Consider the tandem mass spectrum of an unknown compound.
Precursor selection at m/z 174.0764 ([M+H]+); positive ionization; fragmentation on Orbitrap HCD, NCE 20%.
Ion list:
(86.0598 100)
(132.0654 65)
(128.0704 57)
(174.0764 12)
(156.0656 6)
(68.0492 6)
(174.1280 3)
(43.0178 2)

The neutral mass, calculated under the [M+H]+ assumption, is 174.0764 - 1.0073 = 173.0691 Da.
Candidate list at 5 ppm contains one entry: C7H11NO4 (+1.8 ppm, RDBE 3).
Given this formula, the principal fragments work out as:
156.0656 C7H10NO3+, loss of water (H2O)
132.0654 C5H10NO3+, loss of ketene (C2H2O)
128.0704 C6H10NO2+, loss of formic acid (or H2O + CO) (CH2O2)
86.0598 C4H8NO+, loss of C3H4O3
68.0492 C4H6N+, loss of C3H6O4
Bond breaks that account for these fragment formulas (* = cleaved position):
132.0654 *N1CC(O)CC1C(=O)O
128.0704 *C1CC(O)CN1C(C)=O
86.0598 *C1CC(O)CN1*
These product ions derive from CC(=O)N1CC(O)CC1C(=O)O, molecular formula C7H11NO4.
